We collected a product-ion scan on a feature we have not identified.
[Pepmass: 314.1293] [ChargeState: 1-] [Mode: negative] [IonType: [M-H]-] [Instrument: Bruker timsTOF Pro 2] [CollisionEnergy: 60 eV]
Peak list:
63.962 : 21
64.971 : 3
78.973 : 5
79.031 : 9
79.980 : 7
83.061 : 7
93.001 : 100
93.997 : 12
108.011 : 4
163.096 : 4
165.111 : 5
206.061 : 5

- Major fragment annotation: 93.997 CH4NO2S-; 93.001 C2H5O2S-; 63.962 O2S-
- Chemical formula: C12H21N5O3S
- SMILES: S(=O)(=O)(CC)NCC(=O)N1CCN(Cc2cn[nH]c2)CC1
